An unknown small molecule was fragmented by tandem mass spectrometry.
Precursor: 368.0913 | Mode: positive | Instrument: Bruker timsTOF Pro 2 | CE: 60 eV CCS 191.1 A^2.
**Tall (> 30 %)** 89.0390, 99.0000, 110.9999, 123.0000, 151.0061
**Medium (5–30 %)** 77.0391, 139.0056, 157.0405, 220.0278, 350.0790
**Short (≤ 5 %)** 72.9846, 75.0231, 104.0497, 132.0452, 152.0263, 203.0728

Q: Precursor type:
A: [M+H]+
Q: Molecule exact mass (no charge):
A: 367.0836
Q: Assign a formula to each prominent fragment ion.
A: 350.0790 C18H13ClN5O+; 220.0278 C10H7ClN3O+; 157.0405 C9H5N2O+; 110.9999 C6H4Cl+; 89.0390 C7H5+
Q: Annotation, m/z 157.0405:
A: C9H5N2O+
Q: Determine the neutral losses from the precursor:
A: H2O (water) to 350.0790
Q: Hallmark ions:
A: 77.0391 = phenyl
Q: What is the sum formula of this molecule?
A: C18H14ClN5O2
Q: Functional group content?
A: amide, lactam, benzene ring, aryl chloride
Q: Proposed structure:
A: c1cc(Cl)ccc1-n1nc(C(=O)Nc2cccc3c2C(=O)NC3)nc1C
